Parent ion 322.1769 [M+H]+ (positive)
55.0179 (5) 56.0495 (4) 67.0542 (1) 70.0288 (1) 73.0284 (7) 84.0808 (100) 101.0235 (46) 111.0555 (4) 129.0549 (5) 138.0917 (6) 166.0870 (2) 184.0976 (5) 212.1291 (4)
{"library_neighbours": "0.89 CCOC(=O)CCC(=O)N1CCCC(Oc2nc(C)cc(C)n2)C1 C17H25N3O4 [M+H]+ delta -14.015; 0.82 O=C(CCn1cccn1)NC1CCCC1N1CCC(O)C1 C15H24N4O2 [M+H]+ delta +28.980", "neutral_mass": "321.1689", "formula": "C16H23N3O4", "fragments": "101.0235 C4H5O3+; 84.0808 C5H10N+; 73.0284 C3H5O2+", "rdbe": "7", "smiles": "CCOC(=O)CCC(=O)N1CCCC(Oc2ccnc(C)n2)C1", "instrument": "Orbitrap ID-X", "collision_energy": "NCE 60"}
